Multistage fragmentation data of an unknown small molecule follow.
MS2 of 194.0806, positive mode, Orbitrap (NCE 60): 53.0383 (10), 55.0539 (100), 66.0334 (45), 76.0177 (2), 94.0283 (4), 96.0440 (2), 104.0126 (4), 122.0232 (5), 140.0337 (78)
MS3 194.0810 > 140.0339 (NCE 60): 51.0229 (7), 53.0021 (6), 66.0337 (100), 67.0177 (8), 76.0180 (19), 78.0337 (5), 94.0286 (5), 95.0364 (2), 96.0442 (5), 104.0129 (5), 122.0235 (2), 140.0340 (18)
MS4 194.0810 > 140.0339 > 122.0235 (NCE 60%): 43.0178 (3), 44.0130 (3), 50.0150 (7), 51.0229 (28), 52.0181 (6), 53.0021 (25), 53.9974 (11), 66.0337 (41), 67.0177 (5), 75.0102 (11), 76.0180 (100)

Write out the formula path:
C10H12NO3+ -(C4H6)-> C6H6NO3+ -(H2O)-> C6H4NO2+
Adduct	[M+H]+
Formula	C10H11NO3
Smiles	O=C(O)c1ccnc(OC2CCC2)c1
Name	2-cyclobutoxypyridine-4-carboxylic acid
